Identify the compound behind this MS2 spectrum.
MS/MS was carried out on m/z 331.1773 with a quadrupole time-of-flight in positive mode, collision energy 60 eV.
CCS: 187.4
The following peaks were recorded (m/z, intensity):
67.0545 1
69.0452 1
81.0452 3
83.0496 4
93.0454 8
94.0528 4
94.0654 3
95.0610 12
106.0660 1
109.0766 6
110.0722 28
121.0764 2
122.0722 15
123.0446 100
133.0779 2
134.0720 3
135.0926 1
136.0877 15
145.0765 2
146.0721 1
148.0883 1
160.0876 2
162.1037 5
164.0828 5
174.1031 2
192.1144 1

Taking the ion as [M+H]+, the neutral mass is 331.1773 - 1.0073 = 330.1700 Da.
Considering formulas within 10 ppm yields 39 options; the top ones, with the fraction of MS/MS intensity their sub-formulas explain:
C10H22N10OS +0.4 ppm, 100%
C17H22N4O3 +2.5 ppm, 100%
C11H23N8O2P +5.6 ppm, 100%
C10H19FN10O2 +7.2 ppm, 100%
C12H20F2N8O -8.5 ppm, 100%
Tie-break: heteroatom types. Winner C17H22N4O3 (+2.5 ppm, RDBE 9); runner-up C10H22N10OS needs more element kinds.
So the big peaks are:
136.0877 C7H10N3+, loss of C10H13NO3
123.0446 C7H7O2+, loss of C10H16N4O
122.0722 C6H8N3+, loss of C11H15NO3
110.0722 C5H8N3+, loss of C12H15NO3
109.0766 C6H9N2+, loss of C11H14N2O3
95.0610 C5H7N2+, loss of C12H16N2O3
93.0454 C5H5N2+, loss of C12H18N2O3
Explained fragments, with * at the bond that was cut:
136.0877 *CC(*)Nc1ccnc(C)n1
123.0446 *C(=O)c1cc(C)c(C)o1
122.0722 *C(*)Nc1ccnc(C)n1
110.0722 *Nc1ccnc(C)n1
Record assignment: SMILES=Cc1nccc(NC2COCCC2NC(=O)c2cc(C)c(C)o2)n1; formula=C17H22N4O3
